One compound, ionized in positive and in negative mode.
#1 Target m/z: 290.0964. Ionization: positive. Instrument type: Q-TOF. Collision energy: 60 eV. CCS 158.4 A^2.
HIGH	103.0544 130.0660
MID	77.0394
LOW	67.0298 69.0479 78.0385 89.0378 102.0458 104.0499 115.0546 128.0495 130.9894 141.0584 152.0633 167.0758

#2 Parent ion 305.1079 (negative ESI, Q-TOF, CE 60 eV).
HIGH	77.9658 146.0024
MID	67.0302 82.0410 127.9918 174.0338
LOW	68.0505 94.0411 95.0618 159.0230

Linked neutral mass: 306.1157 from 290.0964 as [M+H-NH3]+; 306.1152 from 305.1079 as [M-H]-
Molecular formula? C14H18N4O2S. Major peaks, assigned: from the [M+H-NH3]+ precursor, 130.0660 C9H8N+; 115.0546 C9H7+; 103.0544 C8H7+; 89.0378 C7H5+; 77.0394 C6H5+. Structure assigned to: N-[(1R,2R)-1-amino-2,3-dihydro-1H-inden-2-yl]-1-ethyl-1H-pyrazole-5-sulfonamide. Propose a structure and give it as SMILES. CCn1nccc1S(=O)(=O)NC1Cc2ccccc2C1N.
